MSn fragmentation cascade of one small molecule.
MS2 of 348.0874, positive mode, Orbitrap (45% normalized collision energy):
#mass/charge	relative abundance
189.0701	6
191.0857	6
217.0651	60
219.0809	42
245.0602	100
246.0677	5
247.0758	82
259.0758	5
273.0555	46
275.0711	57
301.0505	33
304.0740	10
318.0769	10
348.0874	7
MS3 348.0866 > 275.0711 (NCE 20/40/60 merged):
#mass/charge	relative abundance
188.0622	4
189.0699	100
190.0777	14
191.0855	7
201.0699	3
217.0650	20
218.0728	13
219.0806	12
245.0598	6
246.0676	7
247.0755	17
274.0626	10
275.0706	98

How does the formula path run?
C20H14NO5+ -(C2H3NO2)-> C18H11O3+
{"adduct": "[M+H]+", "formula": "C20H13NO5", "smiles": "c12c3c(ccc1cc1c(c2-c2ccc4c(c2)OCO4)CNC1=O)OCO3", "name": "Helioxanthin derivative 5-4-2"}
